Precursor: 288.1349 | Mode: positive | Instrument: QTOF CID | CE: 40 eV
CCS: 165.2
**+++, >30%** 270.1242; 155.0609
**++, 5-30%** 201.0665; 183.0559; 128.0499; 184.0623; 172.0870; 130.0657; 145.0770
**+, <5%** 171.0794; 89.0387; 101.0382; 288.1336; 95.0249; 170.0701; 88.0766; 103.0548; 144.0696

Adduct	[M+H]+
Formula	C15H17N3O3
Smiles	CC(C)C(=O)NCc1cccc(-n2ccc(C(=O)O)n2)c1
Name	1-{3-[(2-methylpropanamido)methyl]phenyl}-1H-pyrazole-3-carboxylic acid
